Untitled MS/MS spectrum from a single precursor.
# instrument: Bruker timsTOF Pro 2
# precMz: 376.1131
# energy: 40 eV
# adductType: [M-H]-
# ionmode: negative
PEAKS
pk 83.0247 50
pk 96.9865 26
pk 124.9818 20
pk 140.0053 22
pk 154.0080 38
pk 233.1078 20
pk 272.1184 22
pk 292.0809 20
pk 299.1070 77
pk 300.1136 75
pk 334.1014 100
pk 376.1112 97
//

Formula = C21H19N3O2S
Smiles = CC(=O)Nc1nc(C(=O)N2CC=C(c3cccc4ccccc34)CC2)cs1
